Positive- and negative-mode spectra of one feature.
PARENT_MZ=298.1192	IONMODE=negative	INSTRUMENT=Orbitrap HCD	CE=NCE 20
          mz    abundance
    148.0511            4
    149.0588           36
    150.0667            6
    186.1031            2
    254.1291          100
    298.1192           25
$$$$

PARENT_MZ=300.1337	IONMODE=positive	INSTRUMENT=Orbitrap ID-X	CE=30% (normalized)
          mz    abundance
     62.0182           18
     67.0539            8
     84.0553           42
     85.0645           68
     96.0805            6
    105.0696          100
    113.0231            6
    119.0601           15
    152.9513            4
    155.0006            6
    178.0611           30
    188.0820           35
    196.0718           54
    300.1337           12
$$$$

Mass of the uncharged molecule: 299.1265 from 298.1192 as [M-H]-, 299.1264 from 300.1337 as [M+H]+.
Formula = C16H17N3O3
Fragments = from the [M-H]- precursor, 254.1291 C15H16N3O-, 150.0667 C7H8N3O-, 149.0588 C7H7N3O-, 148.0511 C7H6N3O-
Smiles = CC(c1ccccc1)n1ccc(NC(=O)C2(C(=O)O)CC2)n1
